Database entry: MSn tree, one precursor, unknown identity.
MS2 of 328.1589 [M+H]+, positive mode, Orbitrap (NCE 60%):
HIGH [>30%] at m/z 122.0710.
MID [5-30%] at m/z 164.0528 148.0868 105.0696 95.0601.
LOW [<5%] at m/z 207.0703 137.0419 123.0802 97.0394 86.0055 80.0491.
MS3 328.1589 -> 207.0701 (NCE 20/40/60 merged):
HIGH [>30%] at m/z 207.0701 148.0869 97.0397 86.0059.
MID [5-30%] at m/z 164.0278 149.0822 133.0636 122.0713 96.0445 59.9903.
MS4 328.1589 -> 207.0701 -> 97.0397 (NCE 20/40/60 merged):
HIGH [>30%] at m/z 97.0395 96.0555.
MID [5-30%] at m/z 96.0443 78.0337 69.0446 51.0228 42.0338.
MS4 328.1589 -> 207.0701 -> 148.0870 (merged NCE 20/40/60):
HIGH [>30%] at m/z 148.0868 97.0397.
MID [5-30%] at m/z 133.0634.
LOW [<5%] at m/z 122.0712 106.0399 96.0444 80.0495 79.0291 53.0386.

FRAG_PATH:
C17H22N5S+ -(C8H11N)-> C9H11N4S+ -(CHNS)-> C8H10N3+
{"formula": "C17H21N5S", "smiles": "Cc1cc(C)cc(NC(=S)N2CCN(c3ncccn3)CC2)c1"}
